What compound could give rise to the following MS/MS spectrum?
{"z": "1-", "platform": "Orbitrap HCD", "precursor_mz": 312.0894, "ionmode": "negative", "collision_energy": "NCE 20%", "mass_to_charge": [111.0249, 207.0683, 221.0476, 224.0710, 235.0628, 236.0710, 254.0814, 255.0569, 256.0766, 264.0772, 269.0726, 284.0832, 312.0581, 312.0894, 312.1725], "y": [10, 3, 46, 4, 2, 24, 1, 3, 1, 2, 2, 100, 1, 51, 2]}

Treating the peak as [M-H]- leaves a neutral of 312.0894 + 1.0073 = 313.0967 Da.
formula_candidates=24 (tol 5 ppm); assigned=C15H12FN5O2; error=-2.6 ppm; rdbe=12
Peak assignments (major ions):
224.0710 C14H10NO2-, loss of CHFN4
111.0249 C6H4FO-, loss of C9H7N5O
Result: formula C15H12FN5O2, SMILES O(C)c1ccc(C(=O)Nc2cccc(-c3nn[nH]n3)c2)c(F)c1
